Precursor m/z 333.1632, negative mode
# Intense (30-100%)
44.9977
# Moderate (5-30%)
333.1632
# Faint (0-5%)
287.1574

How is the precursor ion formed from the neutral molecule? [M+HCOO]-. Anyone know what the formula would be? C14H22F2N2O2. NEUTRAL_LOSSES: CH2O2 (formic acid from the adduct) to 287.1574. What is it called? 1-(4,4-difluorocyclohexyl)-3-{6-oxaspiro[2.5]octan-1-yl}urea. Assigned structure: O=C(NC1CCC(F)(F)CC1)NC1CC12CCOCC2. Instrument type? Orbitrap ID-X. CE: merged NCE 15/20/60.
